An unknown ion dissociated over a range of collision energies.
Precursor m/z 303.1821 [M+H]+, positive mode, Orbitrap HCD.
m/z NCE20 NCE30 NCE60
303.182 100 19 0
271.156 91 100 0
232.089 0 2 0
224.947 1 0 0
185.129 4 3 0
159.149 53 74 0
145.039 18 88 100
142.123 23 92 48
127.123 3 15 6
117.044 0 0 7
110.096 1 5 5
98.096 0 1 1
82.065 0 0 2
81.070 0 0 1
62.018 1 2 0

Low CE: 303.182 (C16H23N4O2+) most intense. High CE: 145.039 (C8H5N2O+) most intense.
FORMULA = C16H22N4O2
SMILES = COCC1(CNC(=O)c2c[nH]c3ncccc23)CCNCC1
